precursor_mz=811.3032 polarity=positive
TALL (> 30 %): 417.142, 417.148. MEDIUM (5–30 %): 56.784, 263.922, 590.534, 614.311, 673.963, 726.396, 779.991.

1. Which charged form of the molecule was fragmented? [2M+Na]+
2. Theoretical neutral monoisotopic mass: 394.1560
3. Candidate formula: C22H23ClN4O
4. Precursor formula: C44H46Cl2N8NaO2+
5. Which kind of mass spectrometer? Bruker timsTOF Pro 2
6. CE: 60 eV
7. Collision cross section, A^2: 264.8
